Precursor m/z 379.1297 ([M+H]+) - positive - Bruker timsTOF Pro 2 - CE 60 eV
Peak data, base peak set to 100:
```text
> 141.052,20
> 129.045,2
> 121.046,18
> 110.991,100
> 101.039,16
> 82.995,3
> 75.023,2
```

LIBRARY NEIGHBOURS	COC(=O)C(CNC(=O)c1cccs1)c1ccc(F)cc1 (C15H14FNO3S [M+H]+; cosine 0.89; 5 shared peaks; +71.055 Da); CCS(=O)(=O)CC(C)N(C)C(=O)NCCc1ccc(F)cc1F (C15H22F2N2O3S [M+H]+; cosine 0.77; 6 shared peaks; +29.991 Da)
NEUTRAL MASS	378.1214
FORMULA	C19H20F2N2O2S
GROUPS	amide, benzene ring, piperidine, thiophene, aryl fluoride
SMILES	CC(NC(=O)C1CCCN(C(=O)c2cccs2)C1)c1ccc(F)cc1F
